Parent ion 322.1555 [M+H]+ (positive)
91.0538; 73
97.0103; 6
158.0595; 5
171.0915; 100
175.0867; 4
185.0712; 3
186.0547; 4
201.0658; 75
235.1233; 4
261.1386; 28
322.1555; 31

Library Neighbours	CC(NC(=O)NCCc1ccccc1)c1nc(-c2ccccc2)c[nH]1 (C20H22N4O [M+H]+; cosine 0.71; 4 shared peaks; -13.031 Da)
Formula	C19H19N3O2
Fragments	201.0658 C11H9N2O2+; 185.0712 C11H9N2O+; 171.0915 C11H11N2+; 158.0595 C10H8NO+; 91.0538 C7H7+
Rdbe	12
Groups	carbamate; benzene ring; imidazole
Smiles	CC(NC(=O)OCc1ccccc1)c1ncc(-c2ccccc2)[nH]1
Instrument	Orbitrap ID-X
Collision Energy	NCE 30%
